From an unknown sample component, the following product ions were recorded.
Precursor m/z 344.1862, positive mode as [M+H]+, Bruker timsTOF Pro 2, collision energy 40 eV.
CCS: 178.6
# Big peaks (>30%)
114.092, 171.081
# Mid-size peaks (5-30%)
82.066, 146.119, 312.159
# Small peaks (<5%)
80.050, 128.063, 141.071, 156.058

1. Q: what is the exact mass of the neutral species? 343.1784
2. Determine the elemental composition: C20H25NO4
3. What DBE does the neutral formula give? 9
4. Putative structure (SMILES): COCC1CC(OC)CN1C(=O)Cc1cccc2ccc(OC)cc12
